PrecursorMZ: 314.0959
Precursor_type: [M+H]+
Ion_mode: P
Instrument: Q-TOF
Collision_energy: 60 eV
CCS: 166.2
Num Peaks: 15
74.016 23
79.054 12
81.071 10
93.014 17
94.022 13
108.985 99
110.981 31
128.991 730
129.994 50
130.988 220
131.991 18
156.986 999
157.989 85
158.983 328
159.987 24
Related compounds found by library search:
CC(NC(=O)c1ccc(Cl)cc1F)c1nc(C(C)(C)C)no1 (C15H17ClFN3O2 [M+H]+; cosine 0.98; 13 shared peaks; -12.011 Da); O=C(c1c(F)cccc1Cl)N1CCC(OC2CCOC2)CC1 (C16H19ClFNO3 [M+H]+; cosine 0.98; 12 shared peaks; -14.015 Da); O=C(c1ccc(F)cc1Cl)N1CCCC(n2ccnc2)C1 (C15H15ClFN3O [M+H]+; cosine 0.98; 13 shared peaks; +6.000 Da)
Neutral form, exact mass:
313.0881
Formula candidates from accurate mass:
C8H17ClFN7OS (-0.5 ppm), C15H17ClFNO3 (+1.7 ppm), C14H20NO3PS (-4.9 ppm), C12H15N3O7 (-7.6 ppm), C10H15ClF3N5O (-9.9 ppm); 52 CHNOPSFCl formulas within 10 ppm
Formula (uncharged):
C15H17ClFNO3
Which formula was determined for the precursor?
C15H18ClFNO3+
Detected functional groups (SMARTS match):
ester; amide; methoxy; benzene ring; piperidine; aryl fluoride; aryl chloride
Translate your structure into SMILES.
COC(=O)CC1CCCCN1C(=O)c1cc(Cl)ccc1F
